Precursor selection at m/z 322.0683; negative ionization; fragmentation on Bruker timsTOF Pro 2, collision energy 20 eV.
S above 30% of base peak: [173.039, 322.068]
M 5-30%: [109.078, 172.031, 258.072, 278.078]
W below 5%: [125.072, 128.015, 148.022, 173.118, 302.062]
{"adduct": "[M-H]-", "candidate_formulas": "C10H13F3N5O2P (-1.0 ppm), C11H15F2N3O4S (+1.4 ppm), C8H13F4N3O6 (+4.7 ppm), C12H22NO3PS2 (-7.1 ppm), C11H12F3N3O5 (+8.3 ppm); 76 CHNOPSFCl formulas within 10 ppm", "formula": "C11H15F2N3O4S", "fragments": "278.078 C10H14F2N3O2S-, 173.039 C6H9N2O2S-, 148.022 C5H4F2NO2-, 128.015 C5H3FNO2-, 109.078 C6H9N2-", "neutral_losses": "CO2 (carbon dioxide) to 278.078", "smiles": "C1(C(=O)O)CC(F)(F)CN1S(=O)(=O)c1c[nH]c(C(C)C)n1"}
